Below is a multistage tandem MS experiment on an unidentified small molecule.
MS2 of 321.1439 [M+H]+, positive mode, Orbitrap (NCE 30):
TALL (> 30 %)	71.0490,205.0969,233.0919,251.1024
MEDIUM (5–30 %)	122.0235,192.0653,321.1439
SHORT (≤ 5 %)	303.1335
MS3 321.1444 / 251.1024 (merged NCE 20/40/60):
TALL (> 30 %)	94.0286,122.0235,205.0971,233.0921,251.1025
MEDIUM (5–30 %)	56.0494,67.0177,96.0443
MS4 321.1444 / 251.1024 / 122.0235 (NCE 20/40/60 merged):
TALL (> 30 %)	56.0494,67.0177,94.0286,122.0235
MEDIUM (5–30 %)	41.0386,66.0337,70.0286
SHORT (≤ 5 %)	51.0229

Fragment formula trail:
C16H21N2O5+, minus C4H6O gives C12H15N2O4+, minus C6H11NO2 gives C6H4NO2+
{"formula": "C16H20N2O5", "smiles": "O=C(O)C1CCCN(C(=O)c2ccnc(OC3CCOC3)c2)C1"}
